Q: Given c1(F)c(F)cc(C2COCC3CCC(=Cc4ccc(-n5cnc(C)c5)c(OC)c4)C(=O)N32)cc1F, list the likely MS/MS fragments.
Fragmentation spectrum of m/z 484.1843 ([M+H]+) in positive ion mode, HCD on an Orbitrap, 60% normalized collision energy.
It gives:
225.103 : 100, 226.110 : 75, 227.118 : 58, 213.103 : 56, 254.130 : 47, 188.094 : 45, 83.060 : 34, 212.095 : 30, 159.092 : 26, 214.110 : 24, 269.129 : 22, 484.186 : 22, 281.117 : 22, 253.130 : 18, 174.079 : 17, 282.125 : 16, 239.119 : 16, 241.134 : 15, 252.114 : 14, 280.108 : 14
